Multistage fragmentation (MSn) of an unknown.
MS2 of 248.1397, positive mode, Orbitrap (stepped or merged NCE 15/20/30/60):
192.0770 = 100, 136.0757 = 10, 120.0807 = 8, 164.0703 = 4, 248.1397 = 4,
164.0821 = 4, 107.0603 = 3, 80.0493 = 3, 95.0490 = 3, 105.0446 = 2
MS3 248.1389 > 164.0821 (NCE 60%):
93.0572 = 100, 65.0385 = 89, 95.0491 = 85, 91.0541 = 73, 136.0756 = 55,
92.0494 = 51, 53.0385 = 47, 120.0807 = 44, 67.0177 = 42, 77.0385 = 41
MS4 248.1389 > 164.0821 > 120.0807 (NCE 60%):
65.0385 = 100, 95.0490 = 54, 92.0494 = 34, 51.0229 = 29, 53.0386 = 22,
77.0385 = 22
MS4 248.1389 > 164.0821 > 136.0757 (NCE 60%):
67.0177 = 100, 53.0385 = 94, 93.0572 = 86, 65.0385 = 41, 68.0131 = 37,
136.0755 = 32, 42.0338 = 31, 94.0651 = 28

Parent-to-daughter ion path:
C13H18N3O2+ -(C5H8O)-> C8H10N3O+ -(N2O)-> C8H10N+
C13H18N3O2+ -(C5H8O)-> C8H10N3O+ -(N2)-> C8H10NO+
1. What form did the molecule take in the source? [M+H]+
2. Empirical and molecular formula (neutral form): C13H17N3O2
3. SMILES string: Cc1cc(C(=O)O)c2c(C)nn(C(C)(C)C)c2n1
